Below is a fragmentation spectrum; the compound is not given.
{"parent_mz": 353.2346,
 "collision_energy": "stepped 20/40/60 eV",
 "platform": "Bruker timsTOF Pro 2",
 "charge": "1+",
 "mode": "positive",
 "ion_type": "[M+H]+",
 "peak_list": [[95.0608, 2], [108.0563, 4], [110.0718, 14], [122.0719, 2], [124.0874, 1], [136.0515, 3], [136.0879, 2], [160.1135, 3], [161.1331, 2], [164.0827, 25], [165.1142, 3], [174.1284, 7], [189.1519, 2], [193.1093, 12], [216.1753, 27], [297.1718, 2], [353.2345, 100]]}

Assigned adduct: [M+H]+. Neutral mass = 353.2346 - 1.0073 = 352.2273 Da.
Entry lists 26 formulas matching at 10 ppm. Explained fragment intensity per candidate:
C18H29FN4O2 -0.4 ppm, 98%
C21H28N4O +2.9 ppm, 100%
C18H32N4OS -6.7 ppm, 98%
Formula C21H28N4O matches the most product ion signal (+2.9 ppm, 10 rings plus double bonds).
Consistent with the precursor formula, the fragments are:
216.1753 C15H22N+, loss of C6H7N3O
193.1093 C9H13N4O+, loss of C12H16
174.1284 C12H16N+, loss of C9H13N3O
164.0827 C8H10N3O+, loss of C13H19N
136.0515 C6H6N3O+, loss of C15H23N
110.0718 C5H8N3+, loss of C16H21NO
108.0563 C5H6N3+, loss of C16H23NO
Product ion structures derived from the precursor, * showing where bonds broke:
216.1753 *CC(*)N1CCc2ccc(C(C)(C)C)cc2C1
164.0827 *C1CCN(c2cnn(C)c2)C1=O
136.0515 *CN(C(*)=O)c1cnn(C)c1
110.0718 *CN(*)c1cnn(C)c1
The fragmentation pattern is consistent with Cn1cc(N2CCC(N3CCc4ccc(C(C)(C)C)cc4C3)C2=O)cn1, formula C21H28N4O.
